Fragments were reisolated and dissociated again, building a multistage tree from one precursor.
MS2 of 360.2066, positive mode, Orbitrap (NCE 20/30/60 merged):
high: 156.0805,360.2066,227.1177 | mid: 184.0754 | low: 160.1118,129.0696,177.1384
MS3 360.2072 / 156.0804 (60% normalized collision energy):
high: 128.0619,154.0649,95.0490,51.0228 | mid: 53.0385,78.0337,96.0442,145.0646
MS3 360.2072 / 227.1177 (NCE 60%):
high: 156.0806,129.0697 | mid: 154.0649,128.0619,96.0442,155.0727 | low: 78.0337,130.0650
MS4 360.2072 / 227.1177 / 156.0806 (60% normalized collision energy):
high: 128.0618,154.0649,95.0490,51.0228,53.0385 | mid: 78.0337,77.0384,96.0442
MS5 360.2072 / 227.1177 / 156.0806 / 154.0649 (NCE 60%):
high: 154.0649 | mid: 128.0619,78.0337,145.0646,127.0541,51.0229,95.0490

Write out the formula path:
C23H26N3O+, minus C12H16N2O gives C11H10N+
C23H26N3O+, minus C9H11N gives C14H15N2O+, minus C3H5NO gives C11H10N+, minus H2 gives C11H8N+
{"adduct": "[M+H]+", "formula": "C23H25N3O", "name": "2-(1-PHENYL-1H-PYRROL-2-YL)-N-[2-(1,2,3,4-TETRAHYDROISOQUINOLIN-2-YL)ETHYL]ACETAMIDE", "smiles": "O=C(Cc1cccn1-c1ccccc1)NCCN1CCc2ccccc2C1"}
